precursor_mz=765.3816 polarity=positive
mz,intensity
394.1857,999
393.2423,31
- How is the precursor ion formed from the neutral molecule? [2M+Na]+
- Suggest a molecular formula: C19H25N5O3
- Instrument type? Bruker timsTOF Pro 2
- Which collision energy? 40 eV
- Collision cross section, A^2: 274.4
